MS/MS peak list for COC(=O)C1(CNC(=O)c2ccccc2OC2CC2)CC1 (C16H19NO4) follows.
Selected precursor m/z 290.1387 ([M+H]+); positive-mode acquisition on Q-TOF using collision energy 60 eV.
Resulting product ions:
mass=77.039;height=99
mass=79.054;height=24
mass=89.039;height=7
mass=91.055;height=49
mass=103.055;height=18
mass=105.034;height=28
mass=105.070;height=34
mass=115.055;height=100
mass=121.029;height=7
mass=133.029;height=24
